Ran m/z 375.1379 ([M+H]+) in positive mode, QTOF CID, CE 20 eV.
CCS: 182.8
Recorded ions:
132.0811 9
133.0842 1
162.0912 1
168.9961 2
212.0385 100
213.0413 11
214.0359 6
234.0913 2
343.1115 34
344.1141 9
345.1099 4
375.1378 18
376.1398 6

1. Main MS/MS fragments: 343.1115 C18H19N2O3S+, 212.0385 C9H10NO3S+, 132.0811 C9H10N+
2. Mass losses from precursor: CH4O (methanol) to 343.1115
3. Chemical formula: C19H22N2O4S
4. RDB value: 10
5. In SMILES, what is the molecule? C1(OC)Cc2ccccc2N(C(=O)c2cccc(S(=O)(=O)N(C)C)c2)C1
